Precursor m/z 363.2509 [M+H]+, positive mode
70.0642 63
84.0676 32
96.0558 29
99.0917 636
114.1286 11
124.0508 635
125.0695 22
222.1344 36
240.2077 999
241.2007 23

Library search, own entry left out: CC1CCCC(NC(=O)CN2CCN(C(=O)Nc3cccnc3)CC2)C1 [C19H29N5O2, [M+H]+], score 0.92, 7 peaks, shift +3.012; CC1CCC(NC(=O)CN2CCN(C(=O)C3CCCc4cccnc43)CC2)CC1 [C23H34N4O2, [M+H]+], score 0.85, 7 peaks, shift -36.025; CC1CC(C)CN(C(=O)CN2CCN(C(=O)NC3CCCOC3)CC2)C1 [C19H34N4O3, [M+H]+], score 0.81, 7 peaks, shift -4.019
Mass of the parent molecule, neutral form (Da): 362.2430
Candidate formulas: C18H30N6O2 (+1.7 ppm), C17H35ClN4O2 (-3.4 ppm), C22H34O4 (-5.8 ppm), C15H34N6O2S (-7.7 ppm); 24 CHNOPSFCl formulas within 10 ppm
Best-fit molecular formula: C18H30N6O2
For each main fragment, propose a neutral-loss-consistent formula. 240.2077 C13H26N3O+; 124.0508 C5H6N3O+; 99.0917 C5H11N2+
Structure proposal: CC1CC(C)CN(C(=O)CN2CCN(C(=O)Nc3ccnn3C)CC2)C1
Which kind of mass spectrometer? Bruker timsTOF Pro 2
Energy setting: 20/40/60 eV combined
CCS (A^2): 197.7
